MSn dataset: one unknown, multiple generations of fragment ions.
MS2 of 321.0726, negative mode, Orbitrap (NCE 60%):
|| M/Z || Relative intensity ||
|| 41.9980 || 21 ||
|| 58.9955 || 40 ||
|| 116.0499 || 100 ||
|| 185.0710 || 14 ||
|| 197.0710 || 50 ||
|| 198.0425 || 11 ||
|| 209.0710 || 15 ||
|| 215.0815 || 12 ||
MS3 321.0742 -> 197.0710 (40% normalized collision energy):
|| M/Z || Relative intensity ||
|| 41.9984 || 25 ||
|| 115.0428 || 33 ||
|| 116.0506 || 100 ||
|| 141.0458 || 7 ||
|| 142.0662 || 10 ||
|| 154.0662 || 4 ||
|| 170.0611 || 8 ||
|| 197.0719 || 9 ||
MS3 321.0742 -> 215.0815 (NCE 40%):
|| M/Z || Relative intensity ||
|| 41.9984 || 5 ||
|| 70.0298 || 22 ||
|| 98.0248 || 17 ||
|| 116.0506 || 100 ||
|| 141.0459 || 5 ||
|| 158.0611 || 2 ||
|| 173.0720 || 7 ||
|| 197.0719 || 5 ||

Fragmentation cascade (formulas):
C15H17N2O2S2- -(C3H8OS2)-> C12H9N2O-
C15H17N2O2S2- -(C3H6S2)-> C12H11N2O2-
What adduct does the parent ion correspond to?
[M-H]-
Composition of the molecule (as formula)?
C15H18N2O2S2
Propose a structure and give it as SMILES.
O=C(NCC1(O)CSCCSC1)c1cc2ccccc2[nH]1
What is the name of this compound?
N-[(6-hydroxy-1,4-dithiepan-6-yl)methyl]-1H-indole-2-carboxamide
